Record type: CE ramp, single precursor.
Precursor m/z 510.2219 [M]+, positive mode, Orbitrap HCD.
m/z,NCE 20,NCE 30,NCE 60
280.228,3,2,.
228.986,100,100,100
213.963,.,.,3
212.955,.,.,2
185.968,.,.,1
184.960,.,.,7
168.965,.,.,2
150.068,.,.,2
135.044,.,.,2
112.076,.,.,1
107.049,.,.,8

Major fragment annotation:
228.986 C9H10BrO2+
Anyone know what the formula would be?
C26H41BrNO4+
Q: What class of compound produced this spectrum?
Lipids and lipid-like molecules > Prenol lipids > Monoterpenoids
Compound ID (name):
Pinaverium
Candidate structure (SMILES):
COc1cc(Br)c(C[N+]2(CCOCCC3CCC4CC3C4(C)C)CCOCC2)cc1OC
